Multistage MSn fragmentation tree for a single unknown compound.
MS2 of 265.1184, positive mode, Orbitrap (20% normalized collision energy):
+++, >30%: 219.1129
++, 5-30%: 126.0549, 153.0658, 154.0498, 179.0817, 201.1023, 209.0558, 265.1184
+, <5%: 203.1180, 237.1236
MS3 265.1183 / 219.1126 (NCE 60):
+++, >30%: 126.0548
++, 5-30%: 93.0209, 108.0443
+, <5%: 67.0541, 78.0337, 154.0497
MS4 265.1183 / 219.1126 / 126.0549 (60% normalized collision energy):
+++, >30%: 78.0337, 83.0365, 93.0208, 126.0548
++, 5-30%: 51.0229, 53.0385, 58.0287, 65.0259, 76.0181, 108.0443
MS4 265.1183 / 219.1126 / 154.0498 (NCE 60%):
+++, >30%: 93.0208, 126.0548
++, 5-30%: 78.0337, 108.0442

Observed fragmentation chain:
C13H17N2O4+, minus CH2O2 gives C12H15N2O2+, minus C6H7N gives C6H8NO2+
What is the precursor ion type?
[M+H]+
Suggest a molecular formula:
C13H16N2O4
Molecular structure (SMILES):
COc1ccnc(C(=O)NC(CC2CC2)C(=O)O)c1
